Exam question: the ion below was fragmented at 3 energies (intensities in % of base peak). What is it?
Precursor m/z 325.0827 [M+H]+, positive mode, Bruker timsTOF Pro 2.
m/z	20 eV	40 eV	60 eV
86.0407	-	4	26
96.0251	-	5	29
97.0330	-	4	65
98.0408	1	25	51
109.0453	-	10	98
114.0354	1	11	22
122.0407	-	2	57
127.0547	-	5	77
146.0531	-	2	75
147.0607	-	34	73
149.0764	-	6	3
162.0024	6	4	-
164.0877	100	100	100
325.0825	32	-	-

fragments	147.0607 C10H8F+; 146.0531 C10H7F+; 127.0547 C10H7+; 109.0453 C7H6F+
formula	C15H14F2N2O2S
smiles	O=S(=O)(c1cncc(F)c1)N1CCCC1c1cccc(F)c1
